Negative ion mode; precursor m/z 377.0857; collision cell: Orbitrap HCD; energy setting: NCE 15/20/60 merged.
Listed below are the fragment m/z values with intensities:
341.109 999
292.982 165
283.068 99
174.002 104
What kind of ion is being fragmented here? [M+Cl]-. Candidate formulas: C14H19FN4O3S (+0.3 ppm), C16H23ClN2O2S (-1.7 ppm), C16H20ClF5 (-3.1 ppm); 36 CHNOPSFCl formulas within 5 ppm. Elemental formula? C14H19FN4O3S. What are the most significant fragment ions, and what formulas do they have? 341.109 C14H18FN4O3S-. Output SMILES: c1(CNc2ccc(F)cc2S(=O)(=O)NC(C)CO)ccn(C)n1.
